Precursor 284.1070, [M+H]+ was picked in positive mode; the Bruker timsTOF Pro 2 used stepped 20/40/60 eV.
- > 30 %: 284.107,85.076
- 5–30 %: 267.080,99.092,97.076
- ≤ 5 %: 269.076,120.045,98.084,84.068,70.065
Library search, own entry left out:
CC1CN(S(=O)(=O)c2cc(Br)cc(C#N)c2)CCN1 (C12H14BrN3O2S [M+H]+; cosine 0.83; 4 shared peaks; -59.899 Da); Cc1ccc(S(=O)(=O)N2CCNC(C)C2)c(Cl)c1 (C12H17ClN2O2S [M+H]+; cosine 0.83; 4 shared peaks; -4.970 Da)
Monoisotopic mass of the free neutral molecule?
283.0991
Molecular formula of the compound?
C12H17N3O3S
MS2 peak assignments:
267.080 C12H15N2O3S+; 99.092 C5H11N2+; 85.076 C4H9N2+
What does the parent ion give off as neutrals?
H3N (ammonia) to 267.080
Please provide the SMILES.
CC1CN(S(=O)(=O)c2cccc(C(N)=O)c2)CCN1
